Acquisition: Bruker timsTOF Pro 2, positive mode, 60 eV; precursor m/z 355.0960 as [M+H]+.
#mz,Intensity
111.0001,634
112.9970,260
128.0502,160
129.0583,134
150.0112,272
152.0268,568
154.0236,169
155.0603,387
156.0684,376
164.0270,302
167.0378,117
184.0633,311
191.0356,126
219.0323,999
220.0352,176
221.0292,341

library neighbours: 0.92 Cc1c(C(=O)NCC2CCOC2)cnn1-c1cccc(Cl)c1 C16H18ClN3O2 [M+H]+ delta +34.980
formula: C18H15ClN4O2
precursor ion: C18H16ClN4O2+
smiles: Cc1c(C(=O)Nc2ccc(C(N)=O)cc2)cnn1-c1cccc(Cl)c1
name: N-(4-carbamoylphenyl)-1-(3-chlorophenyl)-5-methyl-1H-pyrazole-4-carboxamide
